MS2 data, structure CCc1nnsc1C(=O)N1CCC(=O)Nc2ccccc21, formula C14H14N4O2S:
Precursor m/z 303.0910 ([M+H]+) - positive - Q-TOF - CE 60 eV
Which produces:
mz[92.050]=14 [C6H6N+] mz[106.029]=2 mz[107.061]=2 [C6H7N2+] mz[119.061]=100 [C7H7N2+] mz[133.040]=3 [C7H5N2O+]
mz[135.056]=13 [C7H7N2O+] mz[147.056]=8 [C8H7N2O+]
